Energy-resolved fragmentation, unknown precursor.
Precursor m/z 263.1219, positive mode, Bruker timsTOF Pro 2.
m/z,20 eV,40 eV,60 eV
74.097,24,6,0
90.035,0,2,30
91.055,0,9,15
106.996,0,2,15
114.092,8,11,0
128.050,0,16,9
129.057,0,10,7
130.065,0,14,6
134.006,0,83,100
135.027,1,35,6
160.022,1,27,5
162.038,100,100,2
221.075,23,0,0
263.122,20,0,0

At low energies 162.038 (C9H8NS+) dominates the spectrum; 134.006 (C7H4NS+) does so at high energies.
1. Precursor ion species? [M+H]+
2. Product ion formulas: 221.075 C11H13N2OS+, 162.038 C9H8NS+, 160.022 C9H6NS+, 135.027 C8H7S+, 134.006 C7H4NS+, 114.092 C6H12NO+, 106.996 C6H3S+, 74.097 C4H12N+
3. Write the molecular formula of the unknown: C14H18N2OS
4. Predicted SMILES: CC(Sc1cccc(C#N)c1)C(=O)N(C)C(C)C
